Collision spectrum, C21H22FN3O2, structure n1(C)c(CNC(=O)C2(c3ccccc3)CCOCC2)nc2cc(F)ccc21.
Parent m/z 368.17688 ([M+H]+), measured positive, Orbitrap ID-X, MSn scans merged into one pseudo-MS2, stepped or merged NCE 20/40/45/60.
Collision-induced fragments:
strong (>30%): 163.06664 [C9H8FN2+] 91.05415 [C7H7+] 143.08553 [C11H11+] 128.06202 131.08548 [C10H11+] 368.17667 [C21H23FN3O2+]
medium (5-30%): 161.09611 [C11H13O+] 65.03853 [C5H5+] 105.06978 [C8H9+] 117.06978 [C9H9+] 83.02913 103.05415 [C8H7+]
